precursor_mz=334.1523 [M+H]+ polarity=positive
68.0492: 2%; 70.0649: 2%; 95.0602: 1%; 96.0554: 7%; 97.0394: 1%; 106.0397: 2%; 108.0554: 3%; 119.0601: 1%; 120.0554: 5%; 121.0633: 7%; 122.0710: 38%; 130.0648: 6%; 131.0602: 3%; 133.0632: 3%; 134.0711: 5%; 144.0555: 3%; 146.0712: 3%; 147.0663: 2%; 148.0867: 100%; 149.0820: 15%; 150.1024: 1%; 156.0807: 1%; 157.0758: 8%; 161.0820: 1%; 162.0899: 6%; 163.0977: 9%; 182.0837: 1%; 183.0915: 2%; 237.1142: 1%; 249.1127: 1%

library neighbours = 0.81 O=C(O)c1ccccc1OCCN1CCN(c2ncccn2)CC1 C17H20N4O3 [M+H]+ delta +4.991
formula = C16H15N9
name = 2-(4-{[1,2,3,4]TETRAZOLO[5,1-A]PHTHALAZIN-6-YL}PIPERAZIN-1-YL)PYRIMIDINE
smiles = c1cnc(N2CCN(c3nn4nnnc4c4ccccc34)CC2)nc1
instrument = Orbitrap ID-X
collision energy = NCE 30%
